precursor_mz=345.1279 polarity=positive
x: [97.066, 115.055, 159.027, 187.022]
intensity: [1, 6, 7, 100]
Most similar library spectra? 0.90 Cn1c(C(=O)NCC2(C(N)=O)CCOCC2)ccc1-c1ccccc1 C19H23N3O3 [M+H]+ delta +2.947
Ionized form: [M+H]+
Composition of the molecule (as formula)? C18H20N2O3S
Can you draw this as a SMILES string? NC(=O)C1(CNC(=O)c2sccc2-c2ccccc2)CCOCC1
Which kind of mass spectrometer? Bruker timsTOF Pro 2
Collision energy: 40 eV
Collision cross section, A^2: 255.0
